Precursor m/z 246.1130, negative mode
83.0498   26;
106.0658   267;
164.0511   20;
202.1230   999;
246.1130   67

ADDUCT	[M-H]-
NEUTRAL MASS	247.1208
FORMULA	C14H17NO3
FRAGMENTS	202.1230 C13H16NO-; 106.0658 C7H8N-
NEUTRAL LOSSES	CO2 (carbon dioxide) to 202.1230
SMILES	Cc1cc(NC(=O)C2CCCC2)ccc1C(=O)O
INSTRUMENT	Orbitrap ID-X
COLLISION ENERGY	30% (normalized)
